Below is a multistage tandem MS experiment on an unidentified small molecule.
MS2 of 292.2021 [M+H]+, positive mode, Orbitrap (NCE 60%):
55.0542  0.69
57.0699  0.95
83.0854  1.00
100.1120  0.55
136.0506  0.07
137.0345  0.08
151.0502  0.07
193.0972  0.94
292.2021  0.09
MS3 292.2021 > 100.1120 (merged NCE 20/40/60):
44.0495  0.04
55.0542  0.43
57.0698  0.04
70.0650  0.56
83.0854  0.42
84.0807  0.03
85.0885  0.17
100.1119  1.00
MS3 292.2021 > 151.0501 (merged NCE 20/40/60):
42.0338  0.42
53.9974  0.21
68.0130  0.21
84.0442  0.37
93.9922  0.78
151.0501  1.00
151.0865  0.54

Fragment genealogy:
C16H26N3O2+ -(C10H12N2O2)-> C6H14N+
Question: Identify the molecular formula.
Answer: C16H25N3O2
Question: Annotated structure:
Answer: CC(C)(C)C1COC(C(C#N)C2=NC(C(C)(C)C)CO2)=N1
Question: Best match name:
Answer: 2,2-Bis((S)-4-(tert-butyl)-4,5-dihydrooxazol-2-yl)acetonitrile
